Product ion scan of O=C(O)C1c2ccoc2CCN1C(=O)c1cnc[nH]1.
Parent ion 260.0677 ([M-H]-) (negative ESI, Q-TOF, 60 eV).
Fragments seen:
[66.0213, 0.203]; [67.0295, 1.000] C3H3N2-; [75.0232, 0.147] C6H3-; [91.0286, 0.132]; [92.0253, 0.721] C4H2N3-; [92.0501, 0.176] C6H6N-; [94.0178, 0.396] C4H2N2O-; [95.0248, 0.226] C4H3N2O-; [95.0494, 0.136] C6H7O-; [104.0499, 0.149] C7H6N-; [117.0456, 0.148]; [122.0619, 0.197] C7H8NO-
CCS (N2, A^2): 155.2
